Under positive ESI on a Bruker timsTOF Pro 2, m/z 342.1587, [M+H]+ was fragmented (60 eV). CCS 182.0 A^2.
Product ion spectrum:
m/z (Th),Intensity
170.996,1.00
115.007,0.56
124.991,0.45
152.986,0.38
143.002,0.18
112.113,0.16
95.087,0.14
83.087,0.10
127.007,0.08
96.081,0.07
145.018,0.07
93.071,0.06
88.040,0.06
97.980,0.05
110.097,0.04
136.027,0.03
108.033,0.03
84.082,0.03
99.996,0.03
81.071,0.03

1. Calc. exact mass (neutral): 341.1506
2. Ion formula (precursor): C16H25ClN3O3+
3. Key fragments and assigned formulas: 170.996 C6H4ClN2O2+; 124.991 C5H2ClN2+; 115.007 C4H4ClN2+
4. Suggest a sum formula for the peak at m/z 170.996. C6H4ClN2O2+
5. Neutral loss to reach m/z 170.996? C10H21NO
6. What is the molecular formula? C16H24ClN3O3
7. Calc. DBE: 6
8. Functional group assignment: alcohol; urea; pyridine; aryl chloride
9. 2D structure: C1CCC(C)(O)CCN1C(=O)Nc1cc(Cl)cnc1OC(C)C
